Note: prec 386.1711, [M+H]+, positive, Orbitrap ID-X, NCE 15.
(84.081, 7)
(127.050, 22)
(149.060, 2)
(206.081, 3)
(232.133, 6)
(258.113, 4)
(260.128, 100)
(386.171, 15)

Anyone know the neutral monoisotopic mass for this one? 385.1638. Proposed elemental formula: C20H23N3O5. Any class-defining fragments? 84.081 = tetrahydropyridinium (piperidine type). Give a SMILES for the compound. COc1cnc(OC2CCN(C(=O)C3Oc4ccccc4OC3C)CC2)nc1.
